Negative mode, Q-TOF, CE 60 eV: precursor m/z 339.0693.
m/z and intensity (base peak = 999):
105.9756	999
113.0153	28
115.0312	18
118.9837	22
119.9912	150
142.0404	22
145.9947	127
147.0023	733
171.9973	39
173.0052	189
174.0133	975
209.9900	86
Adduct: [M-H]-
Precursor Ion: C14H16ClN4O2S-
Fragments: 209.9900 C8H5ClN3S-, 174.0133 C8H4N3S-, 171.9973 C8H2N3S-
Formula: C14H17ClN4O2S
Groups: alcohol; urea; thiophene; pyrimidine; aryl chloride
Smiles: CC(NC(=O)Nc1cnc(-c2ccc(Cl)s2)nc1)C(C)(C)O
